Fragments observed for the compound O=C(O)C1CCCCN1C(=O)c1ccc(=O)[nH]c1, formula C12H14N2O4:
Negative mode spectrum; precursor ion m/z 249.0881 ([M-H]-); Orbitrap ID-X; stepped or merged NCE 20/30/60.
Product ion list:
249.0885 ... 100 (C12H13N2O4-);
205.0982 ... 99 (C11H13N2O2-);
163.0876 ... 75 (C9H11N2O-);
162.0924 ... 31;
128.0716 ... 35 (C6H10NO2-);
94.0298 ... 9 (C5H4NO-);
41.9982 ... 29 (CNO-);
41.0030 ... 22 (C2HO-)
